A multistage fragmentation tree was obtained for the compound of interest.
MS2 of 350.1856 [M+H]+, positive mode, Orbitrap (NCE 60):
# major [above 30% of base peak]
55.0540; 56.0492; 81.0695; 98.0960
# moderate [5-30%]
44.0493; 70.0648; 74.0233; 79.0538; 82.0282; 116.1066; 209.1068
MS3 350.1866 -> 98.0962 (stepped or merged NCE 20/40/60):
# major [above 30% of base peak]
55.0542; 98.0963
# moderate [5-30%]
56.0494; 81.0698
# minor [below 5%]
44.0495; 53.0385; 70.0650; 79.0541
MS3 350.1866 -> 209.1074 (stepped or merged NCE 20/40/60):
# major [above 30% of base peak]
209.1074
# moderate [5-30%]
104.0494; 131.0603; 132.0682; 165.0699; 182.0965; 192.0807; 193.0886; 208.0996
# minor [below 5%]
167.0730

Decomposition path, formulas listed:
C21H24N3O2+ -(C15H12N2O2)-> C6H12N+
C21H24N3O2+ -(C7H11NO2)-> C14H13N2+
{"formula": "C21H23N3O2", "smiles": "CC1CCC(O)CN1C(=O)Nc1c(-c2ccccc2)[nH]c2ccccc12"}
